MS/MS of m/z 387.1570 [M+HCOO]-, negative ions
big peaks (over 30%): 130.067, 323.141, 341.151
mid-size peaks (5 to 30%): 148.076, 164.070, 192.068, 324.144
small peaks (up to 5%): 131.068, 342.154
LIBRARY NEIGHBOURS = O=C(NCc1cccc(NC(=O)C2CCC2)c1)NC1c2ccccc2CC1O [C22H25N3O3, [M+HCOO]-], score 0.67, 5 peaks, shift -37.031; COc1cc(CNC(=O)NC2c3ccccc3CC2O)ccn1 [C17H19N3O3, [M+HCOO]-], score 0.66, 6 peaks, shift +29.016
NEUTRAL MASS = 342.1580
FORMULA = C19H22N2O4
PRECURSOR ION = C20H23N2O6-
FRAGMENTS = 341.151 C19H21N2O4-; 323.141 C19H19N2O3-; 192.068 C10H10NO3-; 164.070 C9H10NO2-; 148.076 C9H10NO-; 130.067 C9H8N-
SMILES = COc1ccc(CNC(=O)NC2c3ccccc3CC2O)cc1OC
INSTRUMENT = Bruker timsTOF Pro 2
COLLISION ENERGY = 20 eV
CCS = 194.4
